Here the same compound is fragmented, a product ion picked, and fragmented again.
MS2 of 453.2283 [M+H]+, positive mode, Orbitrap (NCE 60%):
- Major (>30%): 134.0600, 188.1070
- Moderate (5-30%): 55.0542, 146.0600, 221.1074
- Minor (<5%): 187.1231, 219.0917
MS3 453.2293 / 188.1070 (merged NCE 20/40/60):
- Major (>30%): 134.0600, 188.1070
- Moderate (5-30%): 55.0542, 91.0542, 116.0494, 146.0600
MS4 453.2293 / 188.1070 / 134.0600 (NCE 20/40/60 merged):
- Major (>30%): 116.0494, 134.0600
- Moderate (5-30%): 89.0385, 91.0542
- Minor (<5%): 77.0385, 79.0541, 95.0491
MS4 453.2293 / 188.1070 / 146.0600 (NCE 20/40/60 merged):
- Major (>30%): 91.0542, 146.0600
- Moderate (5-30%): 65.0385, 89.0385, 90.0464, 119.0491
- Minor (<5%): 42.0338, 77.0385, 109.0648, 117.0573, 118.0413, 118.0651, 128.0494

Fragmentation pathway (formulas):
C28H29N4O2+, minus C16H15N3O gives C12H14NO+, minus C4H6 gives C8H8NO+
C28H29N4O2+, minus C16H15N3O gives C12H14NO+, minus C3H6 gives C9H8NO+
- Based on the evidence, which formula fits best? C28H28N4O2
- Give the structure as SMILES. CC(C)C(C(=O)NC(Cc1ccccc1)c1nc2ccccc2[nH]1)N1Cc2ccccc2C1=O
